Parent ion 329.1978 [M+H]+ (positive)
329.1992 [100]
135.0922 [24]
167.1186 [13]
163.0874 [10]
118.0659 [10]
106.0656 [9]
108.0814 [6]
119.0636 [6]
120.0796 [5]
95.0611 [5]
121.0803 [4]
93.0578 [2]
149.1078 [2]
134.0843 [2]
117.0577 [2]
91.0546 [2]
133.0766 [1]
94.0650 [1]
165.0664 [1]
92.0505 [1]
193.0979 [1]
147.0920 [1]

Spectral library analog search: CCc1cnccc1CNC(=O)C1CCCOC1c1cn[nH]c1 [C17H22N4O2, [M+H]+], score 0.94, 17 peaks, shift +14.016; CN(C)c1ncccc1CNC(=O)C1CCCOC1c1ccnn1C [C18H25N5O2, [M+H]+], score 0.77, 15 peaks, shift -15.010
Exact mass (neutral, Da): 328.1899
Formula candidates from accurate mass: C18H24N4O2 (+1.8 ppm), C16H29N2O3P (-3.2 ppm), C10H29ClN8S (-5.8 ppm); 29 CHNOPSFCl formulas within 10 ppm
Predicted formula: C18H24N4O2
Structure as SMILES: c1c(C2OCCCC2C(=O)NCc2ccncc2CC)cnn1C
Instrument: Bruker timsTOF Pro 2
Energy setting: stepped 20/40/60 eV
CCS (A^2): 177.8
